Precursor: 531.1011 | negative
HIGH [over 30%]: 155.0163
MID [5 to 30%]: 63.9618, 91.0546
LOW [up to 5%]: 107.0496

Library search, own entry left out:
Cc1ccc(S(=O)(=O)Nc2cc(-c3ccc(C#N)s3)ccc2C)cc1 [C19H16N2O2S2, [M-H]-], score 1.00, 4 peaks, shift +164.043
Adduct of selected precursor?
[M+HCOO]-
Which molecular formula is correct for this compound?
C24H23ClN2O5S
Write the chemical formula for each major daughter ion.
107.0496 C7H7O-; 63.9618 O2S-
Groups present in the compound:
amide, sulfonamide, benzene ring, aryl chloride
Compound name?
2-{(4-chlorobenzyl)[(4-methylphenyl)sulfonyl]amino}-N-(2,3-dihydro-1,4-benzodioxin-6-yl)acetamide
Report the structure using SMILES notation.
Cc1ccc(S(=O)(=O)N(CC(=O)Nc2ccc3c(c2)OCCO3)Cc2ccc(Cl)cc2)cc1
Which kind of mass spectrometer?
Orbitrap ID-X
Which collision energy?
60% (normalized)
